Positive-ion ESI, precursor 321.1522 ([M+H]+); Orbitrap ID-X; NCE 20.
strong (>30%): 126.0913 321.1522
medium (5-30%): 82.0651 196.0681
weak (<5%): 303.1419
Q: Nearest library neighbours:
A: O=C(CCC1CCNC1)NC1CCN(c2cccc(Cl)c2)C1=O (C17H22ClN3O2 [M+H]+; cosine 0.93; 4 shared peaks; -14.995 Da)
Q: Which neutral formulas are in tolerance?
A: C16H18F2N4O (+0.2 ppm), C18H24O3S (+1.0 ppm), C13H19F3N4O2 (-3.4 ppm), C15H22F2O5 (+4.4 ppm); 19 CHNOPSFCl formulas within 5 ppm
Q: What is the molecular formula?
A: C16H18F2N4O
Q: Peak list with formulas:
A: 196.0681 C9H8F2N3+, 126.0913 C7H12NO+, 82.0651 C5H8N+
Q: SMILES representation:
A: O=C(CCC1CCNC1)Nc1cc(-c2cc(F)cc(F)c2)[nH]n1
